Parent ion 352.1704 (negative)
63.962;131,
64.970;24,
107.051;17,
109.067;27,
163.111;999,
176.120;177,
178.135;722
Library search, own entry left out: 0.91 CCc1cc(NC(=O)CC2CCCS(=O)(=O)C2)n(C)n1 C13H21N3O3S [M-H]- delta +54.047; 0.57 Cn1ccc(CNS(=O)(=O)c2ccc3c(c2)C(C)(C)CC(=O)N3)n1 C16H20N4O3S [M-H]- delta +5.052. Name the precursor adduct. [M-H]-. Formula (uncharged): C17H27N3O3S. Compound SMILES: Cn1nc(C2CCCCC2)cc1NC(=O)CC1CCCS(=O)(=O)C1. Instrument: Bruker timsTOF Pro 2. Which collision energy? 60 eV. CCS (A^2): 196.6.
